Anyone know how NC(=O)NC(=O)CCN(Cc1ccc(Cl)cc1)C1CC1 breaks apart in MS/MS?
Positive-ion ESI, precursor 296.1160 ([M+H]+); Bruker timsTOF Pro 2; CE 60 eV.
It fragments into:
89.039  0.20
99.000  0.13
125.016  1.00
